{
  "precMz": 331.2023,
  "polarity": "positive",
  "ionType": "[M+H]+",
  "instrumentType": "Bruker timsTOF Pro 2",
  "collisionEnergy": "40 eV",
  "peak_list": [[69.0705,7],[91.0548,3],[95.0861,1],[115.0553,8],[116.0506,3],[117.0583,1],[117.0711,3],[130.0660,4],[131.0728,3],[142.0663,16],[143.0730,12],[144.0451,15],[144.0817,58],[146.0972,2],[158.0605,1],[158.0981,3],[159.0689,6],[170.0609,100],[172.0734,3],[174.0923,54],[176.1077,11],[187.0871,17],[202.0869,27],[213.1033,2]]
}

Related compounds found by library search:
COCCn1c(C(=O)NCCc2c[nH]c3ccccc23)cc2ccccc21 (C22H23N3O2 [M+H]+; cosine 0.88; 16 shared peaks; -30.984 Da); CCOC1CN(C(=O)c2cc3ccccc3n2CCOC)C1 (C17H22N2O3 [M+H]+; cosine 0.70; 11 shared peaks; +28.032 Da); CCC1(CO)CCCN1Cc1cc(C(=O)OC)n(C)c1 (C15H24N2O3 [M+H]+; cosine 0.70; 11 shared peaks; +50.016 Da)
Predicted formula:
C19H26N2O3
Structure, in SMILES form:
COCCn1c(C(=O)NC2CC(C)OC(C)C2)cc2ccccc21
Give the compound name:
N-(2,6-dimethyloxan-4-yl)-1-(2-methoxyethyl)-1H-indole-2-carboxamide
